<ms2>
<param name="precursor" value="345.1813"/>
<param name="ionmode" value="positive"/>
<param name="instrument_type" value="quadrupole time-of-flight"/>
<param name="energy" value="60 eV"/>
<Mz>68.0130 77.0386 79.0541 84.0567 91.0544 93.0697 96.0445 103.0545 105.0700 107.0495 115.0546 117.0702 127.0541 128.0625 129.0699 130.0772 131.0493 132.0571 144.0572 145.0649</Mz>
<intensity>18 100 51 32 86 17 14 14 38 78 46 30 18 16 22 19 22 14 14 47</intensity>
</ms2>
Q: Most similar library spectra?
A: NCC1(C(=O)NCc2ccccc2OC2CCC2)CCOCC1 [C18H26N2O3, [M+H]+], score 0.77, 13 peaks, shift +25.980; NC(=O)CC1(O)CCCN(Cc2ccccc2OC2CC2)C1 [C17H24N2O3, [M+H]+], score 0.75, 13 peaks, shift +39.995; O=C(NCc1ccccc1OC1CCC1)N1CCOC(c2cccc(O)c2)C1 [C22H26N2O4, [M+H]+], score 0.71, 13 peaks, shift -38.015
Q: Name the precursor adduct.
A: [M+H]+
Q: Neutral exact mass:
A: 344.1736
Q: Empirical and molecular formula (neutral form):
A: C19H24N2O4
Q: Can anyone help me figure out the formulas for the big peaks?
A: 107.0495 C7H7O+; 91.0544 C7H7+; 77.0386 C6H5+
Q: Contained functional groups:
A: amide, benzene ring
Q: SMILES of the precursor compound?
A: CCc1noc(C)c1C(=O)NCc1cccc(OCC2CCCO2)c1
Q: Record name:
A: 3-ethyl-5-methyl-N-({3-[(oxolan-2-yl)methoxy]phenyl}methyl)-1,2-oxazole-4-carboxamide
